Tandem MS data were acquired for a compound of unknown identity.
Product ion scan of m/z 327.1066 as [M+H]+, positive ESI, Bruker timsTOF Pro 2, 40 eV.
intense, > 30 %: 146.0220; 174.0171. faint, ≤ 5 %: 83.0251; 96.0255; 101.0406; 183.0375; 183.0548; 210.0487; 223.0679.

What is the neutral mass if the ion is [M+H]+? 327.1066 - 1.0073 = 326.0993 Da.
Got 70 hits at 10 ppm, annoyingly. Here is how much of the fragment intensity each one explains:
C9H19FN6O2S2 -0.5 ppm, 99%
C15H17F2N2O2P -0.8 ppm, 100%
C14H13F3N4O2 +0.8 ppm, 100%
C11H14F4N4O3 -2.7 ppm, 99%
C14H16F2N4OS -6.0 ppm, 100%
Parsimony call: C14H13F3N4O2 (+0.8 ppm, RDBE 9) beats C15H17F2N2O2P, which covers the fragments equally but needs more heteroatom kinds.
Main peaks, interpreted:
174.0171 C7H3F3NO+, loss of C7H11N3O
146.0220 C6H3F3N+, loss of C8H11N3O2
Proposed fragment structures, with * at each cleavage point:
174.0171 *C(=O)c1cccnc1C(F)(F)F
146.0220 *c1cccnc1C(F)(F)F
Hence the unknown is Cc1noc(C2CCN(C(=O)c3cccnc3C(F)(F)F)C2)n1, corresponding to C14H13F3N4O2.
